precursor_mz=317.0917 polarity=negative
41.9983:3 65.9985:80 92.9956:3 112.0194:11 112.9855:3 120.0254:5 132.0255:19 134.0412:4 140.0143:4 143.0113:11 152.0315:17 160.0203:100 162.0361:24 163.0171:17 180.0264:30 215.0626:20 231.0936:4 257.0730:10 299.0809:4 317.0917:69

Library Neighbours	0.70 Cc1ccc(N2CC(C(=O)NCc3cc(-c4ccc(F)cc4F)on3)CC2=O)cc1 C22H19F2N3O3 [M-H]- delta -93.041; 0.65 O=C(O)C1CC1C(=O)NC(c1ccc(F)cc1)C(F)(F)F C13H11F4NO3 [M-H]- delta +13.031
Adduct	[M-H]-
Neutral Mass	318.0991
Candidate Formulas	C14H14F4N2O2 (-0.5 ppm), C19H17ClF2 (+0.9 ppm), C16H18ClF3O (-2.7 ppm), C15H10N8O (+3.8 ppm), C11H15F5N2O3 (-4.1 ppm); 38 CHNOPSFCl formulas within 5 ppm
Formula	C14H14F4N2O2
Fragments	215.0626 C12H8FN2O-; 180.0264 C9H4F2NO-; 162.0361 C9H5FNO-; 160.0203 C9H3FNO-; 65.9985 C3NO-
Smiles	FC(F)(F)c1cc(F)ccc1CNC(=O)C1CCCC(=O)N1
Instrument	Orbitrap ID-X, MSn scans merged into one pseudo-MS2
Collision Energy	NCE 20/30/40/60 merged
